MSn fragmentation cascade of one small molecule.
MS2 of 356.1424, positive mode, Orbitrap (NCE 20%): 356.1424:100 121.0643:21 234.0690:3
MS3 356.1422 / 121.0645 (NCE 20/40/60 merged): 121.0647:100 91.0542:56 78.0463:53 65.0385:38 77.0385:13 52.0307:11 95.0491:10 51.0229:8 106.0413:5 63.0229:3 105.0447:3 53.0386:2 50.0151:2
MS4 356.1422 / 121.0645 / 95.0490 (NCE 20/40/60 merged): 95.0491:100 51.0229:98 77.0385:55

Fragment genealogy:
C19H22N3O2S+, minus C11H13N3OS gives C8H9O+, minus C2H2 gives C6H7O+
adduct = [M+H]+
formula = C19H21N3O2S
smiles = COc1cccc(CN2CCC(c3nnc(-c4ccsc4)o3)CC2)c1
